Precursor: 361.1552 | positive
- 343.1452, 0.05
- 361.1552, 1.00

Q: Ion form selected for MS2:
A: [M+H]+
Q: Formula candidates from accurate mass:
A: C16H25ClF4O2 (0.0 ppm), C11H25FN4O6S (+0.1 ppm), C9H19F3N8O4 (-0.6 ppm), C22H20N2O3 (+1.5 ppm), C19H21FN2O4 (-1.7 ppm); 43 CHNOPSFCl formulas within 5 ppm
Q: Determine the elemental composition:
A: C19H21FN2O4
Q: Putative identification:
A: nadifloxacin
Q: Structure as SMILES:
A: CC1CCc2c(N3CCC(O)CC3)c(F)cc3c(=O)c(C(=O)O)cn1c23
Q: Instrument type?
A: Orbitrap ID-X
Q: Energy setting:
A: 20% (normalized)
